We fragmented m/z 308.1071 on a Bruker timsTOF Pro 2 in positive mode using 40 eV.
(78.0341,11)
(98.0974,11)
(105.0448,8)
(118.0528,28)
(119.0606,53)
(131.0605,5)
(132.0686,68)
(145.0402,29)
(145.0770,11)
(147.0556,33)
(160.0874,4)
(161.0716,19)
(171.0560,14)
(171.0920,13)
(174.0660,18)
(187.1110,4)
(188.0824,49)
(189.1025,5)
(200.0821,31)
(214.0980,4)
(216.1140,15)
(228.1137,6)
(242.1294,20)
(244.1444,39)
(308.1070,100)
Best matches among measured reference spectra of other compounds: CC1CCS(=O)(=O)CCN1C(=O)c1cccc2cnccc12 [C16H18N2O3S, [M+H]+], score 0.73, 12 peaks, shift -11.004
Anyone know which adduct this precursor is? [M+H]+
Formula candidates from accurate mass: C14H17N3O3S (+2.5 ppm), C17H13F4N (+4.6 ppm), C9H17F4N3O2S (+6.7 ppm), C8H17ClF3N5O2 (-8.0 ppm); 45 CHNOPSFCl formulas within 10 ppm
What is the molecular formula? C14H17N3O3S
What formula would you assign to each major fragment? 244.1444 C14H18N3O+, 188.0824 C10H10N3O+, 119.0606 C7H7N2+
Ring/double-bond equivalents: 8
Inferred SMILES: CC1(C)CN(C(=O)c2cnc3ccccn23)CCS1(=O)=O
